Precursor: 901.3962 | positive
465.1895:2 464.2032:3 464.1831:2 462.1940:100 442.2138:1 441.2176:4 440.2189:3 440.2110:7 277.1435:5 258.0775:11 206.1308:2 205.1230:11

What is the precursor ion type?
[2M+Na]+
Neutral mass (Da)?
439.2029
Formula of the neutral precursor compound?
C22H33NO6S
Label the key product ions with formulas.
277.1435 C16H21O4+, 258.0775 C9H17NNaO4S+, 205.1230 C13H17O2+
Rings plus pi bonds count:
7
Predicted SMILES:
O=S1(=O)CCC(N(CC)C(=O)C(C)OC(=O)c2cc(C(C)C)cc(C(C)C)c2O)C1
MS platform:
Bruker timsTOF Pro 2
Which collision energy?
40 eV
Collision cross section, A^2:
285.9
